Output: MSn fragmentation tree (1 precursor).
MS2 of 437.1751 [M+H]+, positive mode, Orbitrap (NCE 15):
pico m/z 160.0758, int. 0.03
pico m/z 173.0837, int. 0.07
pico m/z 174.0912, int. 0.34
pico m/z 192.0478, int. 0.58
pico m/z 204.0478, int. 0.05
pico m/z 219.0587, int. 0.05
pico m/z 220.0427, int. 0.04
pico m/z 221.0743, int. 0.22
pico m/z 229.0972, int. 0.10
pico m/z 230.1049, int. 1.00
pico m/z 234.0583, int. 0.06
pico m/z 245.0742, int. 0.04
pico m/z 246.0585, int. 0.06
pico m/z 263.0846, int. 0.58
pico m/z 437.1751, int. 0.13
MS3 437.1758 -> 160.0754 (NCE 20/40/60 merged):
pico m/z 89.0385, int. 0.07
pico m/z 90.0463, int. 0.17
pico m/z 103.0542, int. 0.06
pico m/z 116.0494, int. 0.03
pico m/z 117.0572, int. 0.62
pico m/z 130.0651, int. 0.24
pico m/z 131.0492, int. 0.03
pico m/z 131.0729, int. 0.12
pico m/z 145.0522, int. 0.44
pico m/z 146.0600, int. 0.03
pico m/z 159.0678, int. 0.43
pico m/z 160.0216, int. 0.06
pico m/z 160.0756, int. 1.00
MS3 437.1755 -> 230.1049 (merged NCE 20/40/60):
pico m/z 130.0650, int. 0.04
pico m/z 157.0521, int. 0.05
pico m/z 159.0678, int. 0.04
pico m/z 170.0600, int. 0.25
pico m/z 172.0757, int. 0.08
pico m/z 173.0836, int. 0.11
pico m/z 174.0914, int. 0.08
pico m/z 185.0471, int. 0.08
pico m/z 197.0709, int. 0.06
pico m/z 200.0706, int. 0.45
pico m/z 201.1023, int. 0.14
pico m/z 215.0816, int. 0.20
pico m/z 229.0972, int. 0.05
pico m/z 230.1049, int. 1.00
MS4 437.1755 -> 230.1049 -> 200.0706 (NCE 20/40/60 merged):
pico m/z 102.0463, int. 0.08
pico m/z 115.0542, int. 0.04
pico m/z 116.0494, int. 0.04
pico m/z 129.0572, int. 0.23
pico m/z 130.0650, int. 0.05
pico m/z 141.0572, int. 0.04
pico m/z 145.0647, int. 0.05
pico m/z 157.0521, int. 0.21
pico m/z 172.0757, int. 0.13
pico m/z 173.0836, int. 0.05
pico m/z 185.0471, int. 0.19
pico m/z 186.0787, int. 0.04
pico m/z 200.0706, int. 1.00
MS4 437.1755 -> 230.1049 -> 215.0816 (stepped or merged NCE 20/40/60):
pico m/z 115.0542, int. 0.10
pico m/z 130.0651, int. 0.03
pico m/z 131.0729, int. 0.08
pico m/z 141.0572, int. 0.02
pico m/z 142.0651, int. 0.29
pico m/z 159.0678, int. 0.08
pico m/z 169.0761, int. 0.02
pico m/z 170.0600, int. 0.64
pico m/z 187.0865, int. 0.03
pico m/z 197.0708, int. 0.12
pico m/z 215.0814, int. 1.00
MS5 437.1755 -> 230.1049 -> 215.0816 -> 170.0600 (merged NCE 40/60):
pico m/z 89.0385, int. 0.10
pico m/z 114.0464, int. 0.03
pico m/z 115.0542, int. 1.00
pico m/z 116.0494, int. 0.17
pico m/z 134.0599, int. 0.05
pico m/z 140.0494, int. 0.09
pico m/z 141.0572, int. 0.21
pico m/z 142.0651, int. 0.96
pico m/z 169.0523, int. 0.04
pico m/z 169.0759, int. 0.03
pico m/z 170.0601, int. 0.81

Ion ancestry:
C22H25N6O2S+ -(C12H15N5OS)-> C10H10NO+
C22H25N6O2S+ -(C9H11N4S)-> C13H14N2O2+ -(CH4N)-> C12H10NO2+
C22H25N6O2S+ -(C9H11N4S)-> C13H14N2O2+ -(CH3)-> C12H11N2O2+ -(CH3NO)-> C11H8NO+
1. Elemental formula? C22H24N6O2S
2. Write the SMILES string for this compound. CCc1ccccc1-n1nnnc1SCC(=O)NCCc1c[nH]c2cc(OC)ccc12
